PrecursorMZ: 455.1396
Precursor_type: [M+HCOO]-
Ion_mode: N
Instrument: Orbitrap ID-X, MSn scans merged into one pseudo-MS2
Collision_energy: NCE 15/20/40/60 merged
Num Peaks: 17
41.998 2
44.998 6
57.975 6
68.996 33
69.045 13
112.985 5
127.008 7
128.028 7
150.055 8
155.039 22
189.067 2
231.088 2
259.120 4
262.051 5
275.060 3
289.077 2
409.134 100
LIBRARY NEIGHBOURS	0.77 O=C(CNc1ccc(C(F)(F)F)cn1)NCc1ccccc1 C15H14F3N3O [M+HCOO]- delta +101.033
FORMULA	C21H22N4O3S
SMILES	CCn1c(CNC(=O)c2ccc(OC)cc2)nnc1SCC(=O)c1ccccc1
